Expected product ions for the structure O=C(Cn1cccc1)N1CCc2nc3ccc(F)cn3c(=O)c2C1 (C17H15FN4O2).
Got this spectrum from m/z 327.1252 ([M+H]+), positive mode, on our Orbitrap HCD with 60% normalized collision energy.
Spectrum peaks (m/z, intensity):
80.0494  30 (C5H6N+)
82.0650  6 (C5H8N+)
114.0348  24
134.0712  5
137.0509  6 (C7H6FN2+)
149.0508  74 (C8H6FN2+)
155.0602  15 (C10H7N2+)
163.0666  11 (C9H8FN2+)
174.0588  12 (C10H7FN2+)
175.0666  100 (C10H8FN2+)
191.0615  54 (C10H8FN2O+)
203.0616  26 (C11H8FN2O+)
